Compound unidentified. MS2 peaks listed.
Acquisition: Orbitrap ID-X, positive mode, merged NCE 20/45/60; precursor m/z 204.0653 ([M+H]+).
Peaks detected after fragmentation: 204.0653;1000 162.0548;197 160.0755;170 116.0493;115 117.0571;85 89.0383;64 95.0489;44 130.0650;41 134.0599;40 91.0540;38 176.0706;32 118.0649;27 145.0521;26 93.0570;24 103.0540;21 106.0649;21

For [M+H]+ the neutral molecule weighs 204.0653 - 1.0073 = 203.0580.
Mass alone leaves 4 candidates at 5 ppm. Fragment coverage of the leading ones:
C9H11F2NS 0.0 ppm, 30%
C11H9NO3 -1.1 ppm, 100%
C5H10N5O2P +4.0 ppm, 41%
Formula C11H9NO3 matches the most product ion signal (-1.1 ppm, 8 rings plus double bonds).
Product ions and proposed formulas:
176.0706 C10H10NO2+, loss of carbon monoxide (CO)
162.0548 C9H8NO2+, loss of C2H2O
160.0755 C10H10NO+, loss of carbon dioxide (CO2)
130.0650 C9H8N+, loss of C2H2O3
117.0571 C8H7N+, loss of C3H3O3
116.0493 C8H6N+, loss of C3H4O3
Pretty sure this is 1-Methyl-4-oxo-1,4-dihydroquinoline-2-carboxylic acid, C11H9NO3, SMILES Cn1c(C(=O)O)cc(=O)c2ccccc21.
